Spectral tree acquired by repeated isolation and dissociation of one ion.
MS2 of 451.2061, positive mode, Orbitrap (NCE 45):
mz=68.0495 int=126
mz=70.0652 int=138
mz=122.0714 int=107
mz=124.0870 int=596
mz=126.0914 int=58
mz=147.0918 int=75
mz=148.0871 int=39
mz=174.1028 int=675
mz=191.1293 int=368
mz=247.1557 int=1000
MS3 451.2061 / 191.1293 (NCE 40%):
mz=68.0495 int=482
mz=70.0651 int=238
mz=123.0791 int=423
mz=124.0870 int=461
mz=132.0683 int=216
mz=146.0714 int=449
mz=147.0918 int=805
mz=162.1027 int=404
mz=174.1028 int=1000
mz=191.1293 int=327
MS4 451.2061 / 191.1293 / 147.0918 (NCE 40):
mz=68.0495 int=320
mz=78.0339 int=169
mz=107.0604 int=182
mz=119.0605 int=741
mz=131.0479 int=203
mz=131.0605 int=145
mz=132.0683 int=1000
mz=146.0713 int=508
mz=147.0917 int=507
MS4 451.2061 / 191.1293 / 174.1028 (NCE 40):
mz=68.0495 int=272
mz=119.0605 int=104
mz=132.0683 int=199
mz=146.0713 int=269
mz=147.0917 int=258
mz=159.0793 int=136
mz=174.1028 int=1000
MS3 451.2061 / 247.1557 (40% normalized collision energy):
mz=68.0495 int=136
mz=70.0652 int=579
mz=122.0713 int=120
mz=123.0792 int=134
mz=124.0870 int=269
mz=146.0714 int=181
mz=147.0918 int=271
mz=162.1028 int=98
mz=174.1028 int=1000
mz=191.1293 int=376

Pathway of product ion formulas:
C21H26F3N6O2+, minus C11H11F3N2O2 gives C10H15N4+, minus CH4N2 gives C9H11N2+
C21H26F3N6O2+, minus C11H11F3N2O2 gives C10H15N4+, minus H3N gives C10H12N3+
C21H26F3N6O2+, minus C8H7F3N2O gives C13H19N4O+
Q: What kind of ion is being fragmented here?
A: [M+H]+
Q: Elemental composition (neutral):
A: C21H25F3N6O2
Q: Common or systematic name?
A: Leniolisib
Q: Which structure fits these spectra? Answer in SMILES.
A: CCC(=O)N1CCC(Nc2ncnc3c2CN(c2cnc(OC)c(C(F)(F)F)c2)CC3)C1
